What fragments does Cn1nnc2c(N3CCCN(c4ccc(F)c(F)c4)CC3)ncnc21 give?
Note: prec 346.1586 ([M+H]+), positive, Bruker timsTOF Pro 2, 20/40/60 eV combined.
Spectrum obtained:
81.0457:3 107.0547:3 108.0567:3 114.0282:2[C6H4F2+] 120.0508:4 135.0678:7 140.0315:3[C7H4F2N+] 142.0471:13[C7H6F2N+] 147.0677:5 148.0738:27 153.0393:4[C8H5F2N+] 163.0733:4[C6H7N6+] 163.0986:6 168.0628:7[C9H8F2N+] 170.0784:14[C9H10F2N+] 177.1139:5 179.1047:3[C7H11N6+] 191.1047:30[C8H11N6+] 318.1534:2 346.1600:100[C16H18F2N7+]
Collision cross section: 168.0
